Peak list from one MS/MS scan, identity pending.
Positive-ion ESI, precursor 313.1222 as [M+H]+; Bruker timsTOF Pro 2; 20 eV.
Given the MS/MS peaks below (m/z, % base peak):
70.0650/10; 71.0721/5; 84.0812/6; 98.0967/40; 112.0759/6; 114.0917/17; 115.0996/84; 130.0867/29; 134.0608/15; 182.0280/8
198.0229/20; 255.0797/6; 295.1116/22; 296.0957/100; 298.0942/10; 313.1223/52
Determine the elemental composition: C14H20N2O4S. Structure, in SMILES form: Cc1ccc(S(=O)(=O)N2CC(C)OC(C)C2)cc1C(N)=O.
